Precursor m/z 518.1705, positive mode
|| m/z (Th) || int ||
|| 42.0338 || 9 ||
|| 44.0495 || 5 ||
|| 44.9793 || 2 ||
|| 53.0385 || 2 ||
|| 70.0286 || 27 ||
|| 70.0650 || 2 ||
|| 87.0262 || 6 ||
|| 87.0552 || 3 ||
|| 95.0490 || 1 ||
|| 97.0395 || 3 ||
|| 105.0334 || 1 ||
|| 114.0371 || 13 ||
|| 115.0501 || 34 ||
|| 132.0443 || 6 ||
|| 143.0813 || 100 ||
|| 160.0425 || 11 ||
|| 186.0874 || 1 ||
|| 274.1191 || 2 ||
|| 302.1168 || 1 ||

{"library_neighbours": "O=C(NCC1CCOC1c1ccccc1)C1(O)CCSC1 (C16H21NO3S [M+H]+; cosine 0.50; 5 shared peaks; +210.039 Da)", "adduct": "[M+H]+", "formula": "C23H27N5O7S", "fragments": "143.0813 C6H11N2O2+, 115.0501 C4H7N2O2+, 70.0286 C3H4NO+", "smiles": "CCN1CCN(C(=O)NC(C(=O)NC2C(=O)N3C2SC(C)(C)C3C(=O)O)c2ccccc2)C(=O)C1=O", "name": "piperacillin", "instrument": "Orbitrap ID-X, MSn scans merged into one pseudo-MS2", "collision_energy": "NCE 15/20/40/60 merged"}
